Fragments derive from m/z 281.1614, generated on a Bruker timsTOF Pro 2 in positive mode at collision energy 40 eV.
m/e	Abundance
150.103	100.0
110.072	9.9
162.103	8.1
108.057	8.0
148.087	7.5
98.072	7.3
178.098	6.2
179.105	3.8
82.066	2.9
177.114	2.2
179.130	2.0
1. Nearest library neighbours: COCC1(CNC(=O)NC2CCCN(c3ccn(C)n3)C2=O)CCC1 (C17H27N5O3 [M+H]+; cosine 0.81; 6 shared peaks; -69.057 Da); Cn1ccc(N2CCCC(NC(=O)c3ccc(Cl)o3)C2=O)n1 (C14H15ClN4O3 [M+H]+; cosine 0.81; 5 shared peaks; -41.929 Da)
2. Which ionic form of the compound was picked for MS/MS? [M+H]+
3. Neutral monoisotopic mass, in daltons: 280.1535
4. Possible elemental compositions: C13H20N4O3 (+2.1 ppm), C12H25ClN2O3 (-4.5 ppm), C11H17FN8 (-6.8 ppm), C10H24N4O3S (-10.0 ppm); 12 CHNOPSFCl formulas within 10 ppm
5. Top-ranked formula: C13H20N4O3
6. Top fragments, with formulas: 178.098 C9H12N3O+, 162.103 C9H12N3+, 150.103 C8H12N3+, 148.087 C8H10N3+, 110.072 C5H8N3+, 108.057 C5H6N3+, 98.072 C4H8N3+
7. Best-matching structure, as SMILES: C1(NC(=O)COCC)CCCN(c2ccn(C)n2)C1=O
